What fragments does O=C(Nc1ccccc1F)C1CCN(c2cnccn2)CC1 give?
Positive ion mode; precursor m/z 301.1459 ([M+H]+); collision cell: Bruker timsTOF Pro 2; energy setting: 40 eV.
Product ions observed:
[301.148] 8 <C16H18FN4O+> / [204.083] 7 <C12H11FNO+> / [190.098] 16 <C10H12N3O+> / [176.087] 6 <C11H11FN+> / [172.087] 10 <C10H10N3+> / [162.103] 73 / [160.088] 7 / [146.075] 7 / [145.077] 14 / [138.035] 5 <C7H5FNO+> / [134.072] 35 / [110.041] 7 <C6H5FN+> / [108.057] 100 / [96.056] 5 / [82.066] 44 <C5H8N+> / [81.046] 29 / [80.050] 6
CCS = 168.5
